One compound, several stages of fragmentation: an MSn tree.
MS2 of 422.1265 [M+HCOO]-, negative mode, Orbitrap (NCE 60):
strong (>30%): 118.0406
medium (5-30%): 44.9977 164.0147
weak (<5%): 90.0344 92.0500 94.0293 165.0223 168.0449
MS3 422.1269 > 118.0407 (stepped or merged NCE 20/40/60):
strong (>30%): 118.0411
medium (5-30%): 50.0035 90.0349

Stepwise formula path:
C21H17FN5O4- -(C15H13FN2O4)-> C6H4N3-
Formula	C20H16FN5O2
Smiles	O=C(Cn1nnc2ccccc21)NCc1ccc(Oc2cccnc2)c(F)c1
